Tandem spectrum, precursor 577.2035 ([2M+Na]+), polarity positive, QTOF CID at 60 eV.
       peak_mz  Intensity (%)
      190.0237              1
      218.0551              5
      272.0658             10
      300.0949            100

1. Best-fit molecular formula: C13H15N3O4
2. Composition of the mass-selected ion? C26H30N6NaO8+
3. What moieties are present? ester, amide, furan, pyrazole
4. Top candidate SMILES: CCOC(=O)c1cn(C)nc1NC(=O)c1occc1C
